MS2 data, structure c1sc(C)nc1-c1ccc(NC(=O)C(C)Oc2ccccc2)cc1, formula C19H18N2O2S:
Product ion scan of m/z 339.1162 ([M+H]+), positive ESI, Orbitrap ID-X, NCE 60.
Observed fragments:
(121.0643 36) [C8H9O+] (143.0727 51) (163.0447 39) (175.0449 34) [C10H9NS+] (176.0526 96) [C10H10NS+] (189.0478 21) [C10H9N2S+] (190.0556 475) [C10H10N2S+] (202.0682 135) (203.0761 63) (217.0426 27) [C11H9N2OS+] (217.0793 165) [C12H13N2S+] (230.0508 63) [C12H10N2OS+] (245.0742 999) [C13H13N2OS+]
